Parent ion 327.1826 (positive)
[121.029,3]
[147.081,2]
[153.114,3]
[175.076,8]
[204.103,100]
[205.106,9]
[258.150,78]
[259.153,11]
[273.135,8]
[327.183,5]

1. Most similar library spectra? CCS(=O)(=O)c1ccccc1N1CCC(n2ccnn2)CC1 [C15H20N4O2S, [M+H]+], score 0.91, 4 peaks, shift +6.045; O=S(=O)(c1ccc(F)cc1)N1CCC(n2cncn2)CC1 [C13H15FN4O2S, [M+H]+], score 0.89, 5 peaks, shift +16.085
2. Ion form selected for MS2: [M+H]+
3. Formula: C18H22N4O2
4. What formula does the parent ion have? C18H23N4O2+
5. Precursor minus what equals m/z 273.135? C4H6
6. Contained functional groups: amide, benzene ring, pyrrolidine
7. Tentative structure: O=C(c1ccccc1OCC1CC1)N1CCCC1Cn1cncn1
8. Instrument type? Bruker timsTOF Pro 2
9. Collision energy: 20 eV
10. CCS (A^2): 175.9
